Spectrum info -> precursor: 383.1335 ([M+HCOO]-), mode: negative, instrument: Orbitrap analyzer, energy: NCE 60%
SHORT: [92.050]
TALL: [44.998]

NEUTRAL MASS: 338.1354
CANDIDATE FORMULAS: C16H17F3N4O (-0.4 ppm), C18H21ClF2N2 (-2.5 ppm), C13H24ClFN4OS (+2.8 ppm), C11H20F2N6O2S (+4.9 ppm); 29 CHNOPSFCl formulas within 5 ppm
FORMULA: C16H17F3N4O
SMILES: O=C(Cn1ccc(C(F)(F)F)n1)N1CCC(Nc2ccccc2)C1
